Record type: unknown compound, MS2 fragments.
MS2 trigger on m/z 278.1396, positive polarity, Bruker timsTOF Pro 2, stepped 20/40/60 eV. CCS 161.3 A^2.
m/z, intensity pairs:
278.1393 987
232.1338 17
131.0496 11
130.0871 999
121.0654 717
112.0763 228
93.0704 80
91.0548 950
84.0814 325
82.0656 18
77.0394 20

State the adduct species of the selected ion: [M+H]+
Give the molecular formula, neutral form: C15H19NO4
Chemical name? 1-[2-(2-methoxyphenyl)acetyl]-3-methylpyrrolidine-3-carboxylic acid
SMILES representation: COc1ccccc1CC(=O)N1CCC(C)(C(=O)O)C1
